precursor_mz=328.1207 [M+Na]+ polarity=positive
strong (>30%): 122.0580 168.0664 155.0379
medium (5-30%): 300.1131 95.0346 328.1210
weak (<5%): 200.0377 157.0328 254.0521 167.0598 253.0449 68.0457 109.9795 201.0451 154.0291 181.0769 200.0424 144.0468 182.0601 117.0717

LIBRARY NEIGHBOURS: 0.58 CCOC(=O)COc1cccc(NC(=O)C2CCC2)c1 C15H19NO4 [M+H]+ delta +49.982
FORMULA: C14H19N5OS
FRAGMENTS: 122.0580 C5H9NNaO+
SMILES: Cc1ccc(-n2nnnc2SC(C)C(=O)N(C)C)c(C)c1
INSTRUMENT: Bruker timsTOF Pro 2
COLLISION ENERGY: 20/40/60 eV combined
CCS: 180.2
